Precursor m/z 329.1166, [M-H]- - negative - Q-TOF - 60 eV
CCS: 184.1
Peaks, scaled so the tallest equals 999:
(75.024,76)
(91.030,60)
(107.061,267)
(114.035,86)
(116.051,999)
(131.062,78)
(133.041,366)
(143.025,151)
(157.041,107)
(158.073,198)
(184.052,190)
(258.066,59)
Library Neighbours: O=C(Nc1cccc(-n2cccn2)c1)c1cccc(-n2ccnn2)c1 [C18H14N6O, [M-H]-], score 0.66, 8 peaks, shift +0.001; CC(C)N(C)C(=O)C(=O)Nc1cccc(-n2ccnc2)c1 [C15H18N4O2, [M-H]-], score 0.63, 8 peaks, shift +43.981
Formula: C18H14N6O
Precursor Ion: C18H13N6O-
Groups: amide; benzene ring; imidazole
Name: N-[3-(1H-imidazol-1-yl)phenyl]-3-(1H-1,2,3-triazol-1-yl)benzamide
Smiles: n1ccn(-c2cccc(NC(=O)c3cccc(-n4ccnn4)c3)c2)c1
